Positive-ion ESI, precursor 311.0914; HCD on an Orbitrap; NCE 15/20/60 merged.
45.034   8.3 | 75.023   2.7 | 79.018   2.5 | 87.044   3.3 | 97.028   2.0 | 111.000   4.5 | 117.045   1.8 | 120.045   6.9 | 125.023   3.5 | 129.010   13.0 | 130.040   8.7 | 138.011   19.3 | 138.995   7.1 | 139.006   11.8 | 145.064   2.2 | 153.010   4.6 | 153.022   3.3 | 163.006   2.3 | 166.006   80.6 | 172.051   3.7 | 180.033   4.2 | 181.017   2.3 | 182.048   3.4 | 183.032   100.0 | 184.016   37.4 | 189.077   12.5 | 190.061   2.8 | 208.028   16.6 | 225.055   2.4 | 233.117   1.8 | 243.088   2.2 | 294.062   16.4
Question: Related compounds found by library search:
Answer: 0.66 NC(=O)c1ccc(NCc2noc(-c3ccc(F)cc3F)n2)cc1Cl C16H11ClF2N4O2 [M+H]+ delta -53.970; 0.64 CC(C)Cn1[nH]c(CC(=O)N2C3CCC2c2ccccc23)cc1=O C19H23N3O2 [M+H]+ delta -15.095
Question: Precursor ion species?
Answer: [M+H]+
Question: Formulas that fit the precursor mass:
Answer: C12H7FN10 (+0.7 ppm), C10H18N2O7S (+2.1 ppm), C13H15ClN4O3 (+2.8 ppm), C19H15FOS (+4.4 ppm), C11H16F6OS (+4.9 ppm); 34 CHNOPSFCl formulas within 5 ppm
Question: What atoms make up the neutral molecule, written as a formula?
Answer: C13H15ClN4O3
Question: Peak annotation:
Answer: 208.028 C9H7ClN3O+, 189.077 C9H9N4O+, 183.032 C8H8ClN2O+, 166.006 C8H5ClNO+, 139.006 C6H4ClN2+, 138.995 C7H4ClO+, 138.011 C7H5ClN+, 45.034 C2H5O+
Question: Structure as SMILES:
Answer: COCCc1nc(CNc2ccc(Cl)cc2C(N)=O)no1
